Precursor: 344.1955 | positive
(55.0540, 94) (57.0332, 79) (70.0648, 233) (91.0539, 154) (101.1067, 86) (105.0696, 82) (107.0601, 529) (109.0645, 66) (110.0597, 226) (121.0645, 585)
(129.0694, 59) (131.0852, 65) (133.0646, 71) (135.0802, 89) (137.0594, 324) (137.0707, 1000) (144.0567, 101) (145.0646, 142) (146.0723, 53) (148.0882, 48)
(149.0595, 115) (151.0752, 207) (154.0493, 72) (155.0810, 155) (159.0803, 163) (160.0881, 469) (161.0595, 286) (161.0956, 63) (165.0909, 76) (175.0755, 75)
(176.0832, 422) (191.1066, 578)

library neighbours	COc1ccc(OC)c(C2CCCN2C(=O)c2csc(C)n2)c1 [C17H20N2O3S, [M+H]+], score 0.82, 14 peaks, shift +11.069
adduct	[M+H]+
candidate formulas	C12H22FN9O2 (+0.5 ppm), C19H28ClF2N (+1.1 ppm), C15H29F3NO2P (-1.7 ppm), C16H29ClF3NO (-2.2 ppm), C19H25N3O3 (-4.0 ppm); 19 CHNOPSFCl formulas within 5 ppm
formula	C19H25N3O3
fragments	191.1066 C12H15O2+, 176.0832 C11H12O2+, 161.0595 C10H9O2+, 160.0881 C11H12O+, 137.0707 C7H9N2O+, 137.0594 C8H9O2+, 121.0645 C8H9O+, 107.0601 C6H7N2+
diagnostic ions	91.0539 = benzyl/tropylium; 70.0648 = pyrrolinium (proline/pyrrolidine immonium)
smiles	COc1ccc(C2CCCN2Cc2n[nH]c3c2COCC3)c(OC)c1
instrument	Orbitrap ID-X
collision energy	NCE 60%
